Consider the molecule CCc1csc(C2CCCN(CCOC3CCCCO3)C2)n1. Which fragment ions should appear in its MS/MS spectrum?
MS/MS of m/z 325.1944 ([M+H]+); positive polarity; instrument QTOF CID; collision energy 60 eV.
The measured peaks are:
67.055 (29) "C5H7+",
85.065 (100) "C5H9O+",
88.076 (79) "C4H10NO+",
96.081 (23) "C6H10N+",
114.092 (27) "C6H12NO+",
126.038 (34) "C6H8NS+",
140.053 (54) "C7H10NS+",
168.085 (34) "C9H14NS+"
